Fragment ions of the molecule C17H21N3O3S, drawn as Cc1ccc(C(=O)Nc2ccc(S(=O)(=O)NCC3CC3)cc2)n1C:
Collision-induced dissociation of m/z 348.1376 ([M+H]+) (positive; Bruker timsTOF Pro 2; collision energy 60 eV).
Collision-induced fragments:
- +++ [30-100%]: 122.0609 [C7H8NO+]
- ++ [5-30%]: 94.0662 [C6H8N+], 96.0819 [C6H10N+], 81.0585 [C5H7N+], 80.0506 [C5H6N+]
- + [0-5%]: 77.0397 [C6H5+], 93.0581 [C6H7N+], 78.0348 [C5H4N+]
